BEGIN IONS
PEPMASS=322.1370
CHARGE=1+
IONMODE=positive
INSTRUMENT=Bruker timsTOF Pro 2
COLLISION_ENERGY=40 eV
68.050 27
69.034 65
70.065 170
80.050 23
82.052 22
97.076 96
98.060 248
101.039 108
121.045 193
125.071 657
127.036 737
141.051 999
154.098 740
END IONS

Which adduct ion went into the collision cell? [M+H]+
What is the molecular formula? C16H17F2N3O2
Structure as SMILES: Cc1noc(C2CCN(C(=O)CCc3ccc(F)cc3F)C2)n1
